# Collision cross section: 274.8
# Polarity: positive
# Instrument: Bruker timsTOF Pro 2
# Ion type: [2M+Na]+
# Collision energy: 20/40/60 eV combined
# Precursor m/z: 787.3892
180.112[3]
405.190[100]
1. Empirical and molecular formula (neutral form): C21H26N4O3
2. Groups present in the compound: urea, benzene ring, piperidine
3. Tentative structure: NC(=O)NCC1CCCN(C(=O)NCc2ccccc2Oc2ccccc2)C1
